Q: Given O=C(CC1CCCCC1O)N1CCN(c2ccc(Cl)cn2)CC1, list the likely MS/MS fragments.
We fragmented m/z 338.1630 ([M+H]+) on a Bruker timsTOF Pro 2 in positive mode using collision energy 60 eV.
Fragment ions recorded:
ABUNDANT (> 30 %) at m/z 155.038.
LESS ABUNDANT (5–30 %) at m/z 182.050, 181.053, 153.022, 128.027, 119.061, 111.996, 95.087, 81.071, 79.055, 77.040.
LOW ABUNDANCE (≤ 5 %) at m/z 138.011, 129.022, 93.071.
